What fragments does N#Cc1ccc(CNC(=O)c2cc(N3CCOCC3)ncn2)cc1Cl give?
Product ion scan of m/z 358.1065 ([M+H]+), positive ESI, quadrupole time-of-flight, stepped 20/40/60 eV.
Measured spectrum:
m/z,norm. int.,Annotation
93.0452,4,
114.0342,6,C8H4N+
123.0000,14,C7H4Cl+
137.0712,50,
150.0110,69,C8H5ClN+
177.0773,2,C8H9N4O+
340.0967,3,C17H15ClN5O+
358.1077,100,C17H17ClN5O2+
